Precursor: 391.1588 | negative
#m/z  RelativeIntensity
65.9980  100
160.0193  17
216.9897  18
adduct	[M-H]-
candidate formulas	C19H22F2N4O3 (+0.2 ppm), C16H27Cl2FN6 (+0.6 ppm), C21H26ClFN2O2 (-1.5 ppm); 56 CHNOPSFCl formulas within 5 ppm
formula	C19H22F2N4O3
fragments	65.9980 C3NO-
smiles	CC(C)C(=O)N1CCN(C(=O)NCc2cc(-c3ccc(F)cc3F)on2)CC1
instrument	Orbitrap ID-X
collision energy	60% (normalized)
